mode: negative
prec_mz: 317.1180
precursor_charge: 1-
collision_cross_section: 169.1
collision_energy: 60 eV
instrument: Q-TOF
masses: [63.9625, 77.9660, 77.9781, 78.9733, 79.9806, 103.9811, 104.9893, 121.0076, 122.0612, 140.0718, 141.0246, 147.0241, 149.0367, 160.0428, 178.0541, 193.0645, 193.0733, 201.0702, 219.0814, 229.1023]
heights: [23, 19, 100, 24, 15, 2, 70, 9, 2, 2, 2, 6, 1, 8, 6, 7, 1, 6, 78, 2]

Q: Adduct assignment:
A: [M-H]-
Q: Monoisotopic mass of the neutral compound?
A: 318.1249
Q: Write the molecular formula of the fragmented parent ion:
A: C13H21N2O5S-
Q: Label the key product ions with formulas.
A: 219.0814 C8H15N2O3S-; 104.9893 C2H3NO2S-; 78.9733 HNO2S-; 77.9781 CH2O2S-; 63.9625 O2S-
Q: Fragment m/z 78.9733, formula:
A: HNO2S-
Q: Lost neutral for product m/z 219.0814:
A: C5H6O2
Q: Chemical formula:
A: C13H22N2O5S
Q: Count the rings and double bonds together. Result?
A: 4
Q: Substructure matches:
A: carboxylic acid; sulfonamide; morpholine; pyrrolidine
Q: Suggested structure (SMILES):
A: CC1(C)CN(S(=O)(=O)N2C3CCC2C(C(=O)O)C3)CCO1
